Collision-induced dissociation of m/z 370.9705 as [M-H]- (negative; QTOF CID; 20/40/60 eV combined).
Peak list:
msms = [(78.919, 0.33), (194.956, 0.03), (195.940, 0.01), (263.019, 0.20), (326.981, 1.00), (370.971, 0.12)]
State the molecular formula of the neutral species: C13H13BrN2O4S
List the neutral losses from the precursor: CO2 (carbon dioxide) to 326.981
Any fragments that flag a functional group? 78.919 = bromide
Substructures: carboxylic acid; nitrile; sulfonamide; benzene ring; piperidine; aryl bromide
Proposed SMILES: N#Cc1ccc(S(=O)(=O)N2CCCC(C(=O)O)C2)cc1Br
